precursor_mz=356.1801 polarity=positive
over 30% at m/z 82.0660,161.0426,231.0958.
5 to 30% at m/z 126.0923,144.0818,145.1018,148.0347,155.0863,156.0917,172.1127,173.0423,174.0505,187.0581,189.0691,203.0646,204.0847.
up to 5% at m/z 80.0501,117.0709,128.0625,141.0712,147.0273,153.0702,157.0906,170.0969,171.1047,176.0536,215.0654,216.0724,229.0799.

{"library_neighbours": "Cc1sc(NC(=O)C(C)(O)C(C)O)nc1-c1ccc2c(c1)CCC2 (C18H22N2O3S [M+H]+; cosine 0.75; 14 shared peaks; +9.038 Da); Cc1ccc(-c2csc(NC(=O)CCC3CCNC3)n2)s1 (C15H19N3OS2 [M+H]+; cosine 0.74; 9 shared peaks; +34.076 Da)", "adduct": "[M+H]+", "formula": "C20H25N3OS", "precursor_ion": "C20H26N3OS+", "fragments": "231.0958 C13H15N2S+; 229.0799 C13H13N2S+; 203.0646 C11H11N2S+; 126.0923 C7H12NO+; 82.0660 C5H8N+", "smiles": "Cc1sc(NC(=O)CCC2CCNC2)nc1-c1ccc2c(c1)CCC2", "instrument": "Bruker timsTOF Pro 2", "collision_energy": "60 eV", "ccs": "197.5"}
